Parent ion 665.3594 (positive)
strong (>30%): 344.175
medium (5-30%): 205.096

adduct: [2M+Na]+
formula: C17H24FN3O2
instrument: Bruker timsTOF Pro 2
collision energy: 20/40/60 eV combined
ccs: 254.2
